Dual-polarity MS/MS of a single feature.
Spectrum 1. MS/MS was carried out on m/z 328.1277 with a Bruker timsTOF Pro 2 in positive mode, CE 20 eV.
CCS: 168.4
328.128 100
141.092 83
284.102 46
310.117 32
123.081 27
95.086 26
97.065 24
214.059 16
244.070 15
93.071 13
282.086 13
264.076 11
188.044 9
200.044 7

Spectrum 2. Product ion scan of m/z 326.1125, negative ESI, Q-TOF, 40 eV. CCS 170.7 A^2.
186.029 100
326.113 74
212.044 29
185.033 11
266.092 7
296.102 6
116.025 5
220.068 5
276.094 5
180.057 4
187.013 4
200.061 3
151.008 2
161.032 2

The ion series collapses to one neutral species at 327.1204 from 328.1277 as [M+H]+, 327.1198 from 326.1125 as [M-H]-.
{"formula": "C15H16F3N3O2", "fragments": "from the [M+H]+ precursor, 310.117 C15H15F3N3O+; 284.102 C13H13F3N3O+; 141.092 C8H13O2+; 97.065 C6H9O+; 95.086 C7H11+", "smiles": "N#Cc1ccc(C(F)(F)F)nc1NC1CCOC2(CCOC2)C1"}
